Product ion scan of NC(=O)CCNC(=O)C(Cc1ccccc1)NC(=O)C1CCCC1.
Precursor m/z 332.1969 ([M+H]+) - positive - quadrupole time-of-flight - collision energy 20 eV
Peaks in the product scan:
| m/z | rel. int. | ion |
|---|---|---|
| 72.0449 | 6 | C3H6NO+ |
| 89.0709 | 60 | C3H9N2O+ |
| 97.0646 | 4 | C6H9O+ |
| 120.0810 | 100 | C8H10N+ |
| 216.1389 | 86 | C14H18NO+ |
| 219.1138 | 7 | C12H15N2O2+ |
| 236.1401 | 6 | C12H18N3O2+ |
| 244.1341 | 54 | C15H18NO2+ |
| 315.1711 | 7 | C18H23N2O3+ |
